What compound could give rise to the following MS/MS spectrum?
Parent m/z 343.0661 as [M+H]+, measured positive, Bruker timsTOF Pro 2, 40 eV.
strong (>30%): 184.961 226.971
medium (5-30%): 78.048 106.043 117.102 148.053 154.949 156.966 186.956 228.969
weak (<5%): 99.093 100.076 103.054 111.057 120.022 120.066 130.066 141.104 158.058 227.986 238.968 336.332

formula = C14H19BrN2O3
smiles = CC(C)NC(=O)CNC(=O)CCOc1cccc(Br)c1
